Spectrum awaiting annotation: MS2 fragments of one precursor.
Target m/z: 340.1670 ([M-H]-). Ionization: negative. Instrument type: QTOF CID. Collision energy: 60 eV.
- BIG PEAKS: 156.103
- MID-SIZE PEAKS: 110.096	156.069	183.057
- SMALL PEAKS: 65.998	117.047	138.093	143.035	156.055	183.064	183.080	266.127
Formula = C19H23N3O3
Smiles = c1cc(-n2cccn2)ccc1CC(=O)N1CCCC(CCC(=O)O)C1
